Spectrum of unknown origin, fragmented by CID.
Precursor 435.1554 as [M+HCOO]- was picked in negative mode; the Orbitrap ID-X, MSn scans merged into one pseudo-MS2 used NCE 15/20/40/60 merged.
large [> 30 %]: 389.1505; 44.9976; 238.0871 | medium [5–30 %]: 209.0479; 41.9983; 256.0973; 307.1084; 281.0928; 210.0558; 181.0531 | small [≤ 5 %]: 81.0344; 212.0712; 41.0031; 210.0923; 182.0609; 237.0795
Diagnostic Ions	41.9983 = cyanate
Formula	C23H22N2O4
Rdbe	14
Smiles	CCN1C(=O)c2ccccc2Oc2ccc(C(=O)NC(C)Cc3ccco3)cc21
Name	10-ETHYL-N-[1-(2-FURYL)-2-PROPANYL]-11-OXO-10,11-DIHYDRODIBENZO[B,F][1,4]OXAZEPINE-8-CARBOXAMIDE
